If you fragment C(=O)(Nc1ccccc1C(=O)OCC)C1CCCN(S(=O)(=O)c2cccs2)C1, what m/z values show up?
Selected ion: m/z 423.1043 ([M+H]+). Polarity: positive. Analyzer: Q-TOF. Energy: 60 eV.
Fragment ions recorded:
82.0652  0.02 (C5H8N+)
82.9950  0.08 (C4H3S+)
97.0109  0.02
98.9902  0.29
110.0603  0.03 (C6H8NO+)
120.0449  0.10 (C7H6NO+)
123.0263  0.02
146.9576  1.00 (C4H3O2S2+)
148.9537  0.09
174.0557  0.04 (C10H8NO2+)
175.9840  0.03 (C5H6NO2S2+)
178.0691  0.05
